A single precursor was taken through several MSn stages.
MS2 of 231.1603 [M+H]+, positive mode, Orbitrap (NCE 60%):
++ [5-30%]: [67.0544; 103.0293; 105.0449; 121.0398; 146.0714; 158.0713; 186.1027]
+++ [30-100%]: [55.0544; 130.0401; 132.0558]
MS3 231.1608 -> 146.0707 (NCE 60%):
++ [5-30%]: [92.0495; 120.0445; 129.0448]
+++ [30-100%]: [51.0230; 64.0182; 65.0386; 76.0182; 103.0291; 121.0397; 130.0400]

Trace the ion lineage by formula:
C13H19N4+ -(C5H11N)-> C8H8N3+
1. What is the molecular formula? C13H18N4
2. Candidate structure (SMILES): NCCC1CCN(c2ccc(C#N)nc2)CC1
